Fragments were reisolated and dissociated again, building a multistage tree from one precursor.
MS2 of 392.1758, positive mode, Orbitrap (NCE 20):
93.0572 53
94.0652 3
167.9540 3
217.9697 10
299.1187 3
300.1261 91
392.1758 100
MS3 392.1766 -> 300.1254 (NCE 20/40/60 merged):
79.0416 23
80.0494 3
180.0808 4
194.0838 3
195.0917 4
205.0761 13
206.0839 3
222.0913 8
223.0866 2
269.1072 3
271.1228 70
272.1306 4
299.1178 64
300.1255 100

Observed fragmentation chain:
C26H22N3O+ -(C6H6N)-> C20H16N2O+
- Give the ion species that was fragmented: [M+H]+
- what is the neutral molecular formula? C26H21N3O
- What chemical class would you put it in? Organoheterocyclic compounds / Indoles and derivatives
- Which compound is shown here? Linopirdine
- Top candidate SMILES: O=C1N(c2ccccc2)c2ccccc2C1(Cc1ccncc1)Cc1ccncc1
